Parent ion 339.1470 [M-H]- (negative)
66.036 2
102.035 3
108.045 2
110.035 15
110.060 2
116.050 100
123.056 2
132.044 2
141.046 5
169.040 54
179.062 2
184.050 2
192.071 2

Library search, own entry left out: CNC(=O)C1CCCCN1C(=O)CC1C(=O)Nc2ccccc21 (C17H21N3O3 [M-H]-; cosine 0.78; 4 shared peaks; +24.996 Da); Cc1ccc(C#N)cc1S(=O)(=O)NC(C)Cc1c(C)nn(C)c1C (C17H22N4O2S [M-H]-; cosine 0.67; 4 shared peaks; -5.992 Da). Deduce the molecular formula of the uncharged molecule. C18H20N4O3. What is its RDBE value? 11. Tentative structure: Cc1noc(C(NC(=O)c2ccc(C#N)cc2C)C2CCOCC2)n1. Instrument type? Bruker timsTOF Pro 2. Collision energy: 60 eV. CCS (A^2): 186.8.
